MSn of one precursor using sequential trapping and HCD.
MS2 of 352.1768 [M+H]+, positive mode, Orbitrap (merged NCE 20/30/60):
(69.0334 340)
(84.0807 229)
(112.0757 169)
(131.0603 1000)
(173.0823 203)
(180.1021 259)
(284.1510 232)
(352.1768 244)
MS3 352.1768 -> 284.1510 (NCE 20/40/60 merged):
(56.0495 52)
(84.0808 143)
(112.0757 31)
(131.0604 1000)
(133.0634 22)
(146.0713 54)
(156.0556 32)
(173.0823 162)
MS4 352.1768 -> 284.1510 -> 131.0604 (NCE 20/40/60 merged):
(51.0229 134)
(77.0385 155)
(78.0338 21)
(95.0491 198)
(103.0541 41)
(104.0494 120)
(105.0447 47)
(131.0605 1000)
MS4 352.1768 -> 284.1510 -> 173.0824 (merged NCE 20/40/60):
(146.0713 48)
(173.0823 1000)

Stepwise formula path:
C19H22N5O2+ -(C4H4O)-> C15H18N5O+ -(C7H11N3O)-> C8H7N2+
C19H22N5O2+ -(C4H4O)-> C15H18N5O+ -(C6H9NO)-> C9H9N4+
- Which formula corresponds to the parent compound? C19H21N5O2
- Translate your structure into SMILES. O=C(C1CC1)N1CCCC(c2nc(Cc3ccc4[nH]ncc4c3)no2)C1
